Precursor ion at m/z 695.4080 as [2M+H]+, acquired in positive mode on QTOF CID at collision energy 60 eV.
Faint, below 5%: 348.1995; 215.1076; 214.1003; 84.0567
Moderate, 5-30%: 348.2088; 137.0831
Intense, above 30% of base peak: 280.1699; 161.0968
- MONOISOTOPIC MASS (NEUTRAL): 347.1998
- Deduce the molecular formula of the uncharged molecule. C22H25N3O
- Note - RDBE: 12
- Anyone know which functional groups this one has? amide, benzene ring, imidazole
- Inferred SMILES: CC(C)(C)c1ccc(C(=O)NCc2ccc(Cn3ccnc3)cc2)cc1
